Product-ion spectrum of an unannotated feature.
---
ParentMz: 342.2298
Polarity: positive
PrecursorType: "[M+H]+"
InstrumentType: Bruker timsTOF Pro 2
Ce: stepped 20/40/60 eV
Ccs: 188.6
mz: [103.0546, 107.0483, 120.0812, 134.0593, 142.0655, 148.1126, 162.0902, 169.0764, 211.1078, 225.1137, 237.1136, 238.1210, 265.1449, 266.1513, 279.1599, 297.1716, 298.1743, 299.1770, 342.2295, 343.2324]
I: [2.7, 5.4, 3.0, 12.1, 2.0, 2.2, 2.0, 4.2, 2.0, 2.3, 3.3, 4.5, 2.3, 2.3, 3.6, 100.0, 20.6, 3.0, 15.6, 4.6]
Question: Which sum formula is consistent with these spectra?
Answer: C19H27N5O
Question: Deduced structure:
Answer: C(CNc1cc(N2CCCC2CO)ncn1)(c1ccccc1)N(C)C
